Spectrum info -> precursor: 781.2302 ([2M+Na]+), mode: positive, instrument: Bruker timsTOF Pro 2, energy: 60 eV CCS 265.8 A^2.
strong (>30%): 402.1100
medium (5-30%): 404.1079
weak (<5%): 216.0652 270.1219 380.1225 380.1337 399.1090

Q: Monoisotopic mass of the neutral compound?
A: 379.1202
Q: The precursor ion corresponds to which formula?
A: C34H42N6NaO10S2+
Q: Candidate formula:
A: C17H21N3O5S
Q: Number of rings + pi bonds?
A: 9
Q: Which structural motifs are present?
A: methoxy; sulfonamide; benzene ring; morpholine
Q: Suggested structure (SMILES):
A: COc1ccc(C)cc1C=Cc1nnc(C2CN(S(C)(=O)=O)CCO2)o1
